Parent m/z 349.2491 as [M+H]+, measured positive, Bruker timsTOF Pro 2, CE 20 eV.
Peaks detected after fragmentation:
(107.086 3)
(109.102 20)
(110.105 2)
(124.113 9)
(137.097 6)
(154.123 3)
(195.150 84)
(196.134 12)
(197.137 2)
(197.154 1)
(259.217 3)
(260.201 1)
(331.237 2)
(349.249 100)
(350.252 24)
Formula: C20H32N2O3. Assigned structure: COCC(=O)N1CC2(CCC2)CC1CNC(=O)C12CCCC1CCC2.
